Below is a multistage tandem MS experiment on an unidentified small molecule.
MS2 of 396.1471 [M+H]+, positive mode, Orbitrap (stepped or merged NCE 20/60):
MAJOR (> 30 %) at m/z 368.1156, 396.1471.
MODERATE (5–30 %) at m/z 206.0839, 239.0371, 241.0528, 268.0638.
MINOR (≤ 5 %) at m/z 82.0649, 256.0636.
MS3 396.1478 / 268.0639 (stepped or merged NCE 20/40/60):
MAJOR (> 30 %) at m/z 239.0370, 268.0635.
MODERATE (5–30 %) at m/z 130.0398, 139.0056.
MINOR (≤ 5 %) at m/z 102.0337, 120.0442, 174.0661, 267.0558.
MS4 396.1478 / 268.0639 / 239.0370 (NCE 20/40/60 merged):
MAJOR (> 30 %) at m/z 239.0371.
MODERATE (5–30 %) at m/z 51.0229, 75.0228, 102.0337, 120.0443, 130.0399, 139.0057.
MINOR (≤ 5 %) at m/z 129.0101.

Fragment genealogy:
C22H23ClN3O2+, minus C7H12O2 gives C15H11ClN3+, minus CH3N gives C14H8ClN2+
Formula	C22H22ClN3O2
Smiles	CCOC(=O)C1CCN(c2nc(-c3ccc(Cl)cc3)nc3ccccc23)CC1
